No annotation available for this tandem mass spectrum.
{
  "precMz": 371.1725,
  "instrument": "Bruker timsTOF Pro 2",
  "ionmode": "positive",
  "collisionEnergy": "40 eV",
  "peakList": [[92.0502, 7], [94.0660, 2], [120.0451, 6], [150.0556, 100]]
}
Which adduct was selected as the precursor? [M+H]+
Molecular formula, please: C19H22N4O4
Structure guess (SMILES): COc1nc(C)ccc1C(=O)N1CC2CC1C2c1ocnc1C(=O)N(C)C
